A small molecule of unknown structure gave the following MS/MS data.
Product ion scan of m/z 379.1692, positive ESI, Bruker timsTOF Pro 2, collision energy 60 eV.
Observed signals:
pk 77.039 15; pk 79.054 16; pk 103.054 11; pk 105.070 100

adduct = [M+H]+
neutral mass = 378.1613
precursor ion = C19H27N2O4S+
fragments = 105.070 C8H9+; 103.054 C8H7+; 79.054 C6H7+; 77.039 C6H5+
diagnostic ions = 77.039 = phenyl
formula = C19H26N2O4S
rdbe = 8
groups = amide, lactam, sulfone, benzene ring
name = N-(1,1-dioxo-1lambda6-thiolan-3-yl)-N-ethyl-1-[(4-methylphenyl)methyl]-5-oxopyrrolidine-3-carboxamide
smiles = CCN(C(=O)C1CC(=O)N(Cc2ccc(C)cc2)C1)C1CCS(=O)(=O)C1
